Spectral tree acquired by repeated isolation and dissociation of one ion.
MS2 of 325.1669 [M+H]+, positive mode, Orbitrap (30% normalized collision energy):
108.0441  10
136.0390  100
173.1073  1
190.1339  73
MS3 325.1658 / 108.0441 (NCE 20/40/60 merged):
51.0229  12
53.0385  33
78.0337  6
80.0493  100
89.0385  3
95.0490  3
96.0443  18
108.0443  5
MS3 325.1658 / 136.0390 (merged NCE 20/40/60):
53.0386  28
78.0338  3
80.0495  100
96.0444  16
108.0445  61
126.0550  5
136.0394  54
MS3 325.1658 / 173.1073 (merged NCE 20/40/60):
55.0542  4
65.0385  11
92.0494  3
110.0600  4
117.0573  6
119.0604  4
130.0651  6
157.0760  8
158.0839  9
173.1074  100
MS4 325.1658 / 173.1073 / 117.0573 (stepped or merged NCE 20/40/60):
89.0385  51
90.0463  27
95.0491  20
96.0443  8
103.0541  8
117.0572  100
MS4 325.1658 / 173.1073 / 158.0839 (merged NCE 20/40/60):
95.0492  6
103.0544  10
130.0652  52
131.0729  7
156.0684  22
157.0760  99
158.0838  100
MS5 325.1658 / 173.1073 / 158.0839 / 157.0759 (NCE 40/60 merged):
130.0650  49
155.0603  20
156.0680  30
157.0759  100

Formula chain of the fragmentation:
C18H21N4O2+, minus C12H15N3O gives C6H6NO+
C18H21N4O2+, minus C11H15N3 gives C7H6NO2+
C18H21N4O2+, minus C7H8N2O2 gives C11H13N2+, minus C3H6N gives C8H7N+
C18H21N4O2+, minus C7H8N2O2 gives C11H13N2+, minus CH3 gives C10H10N2+, minus H gives C10H9N2+
FORMULA	C18H20N4O2
SMILES	O=C(Cn1ccccc1=O)N1Cc2ncccc2N2CCCC2C1
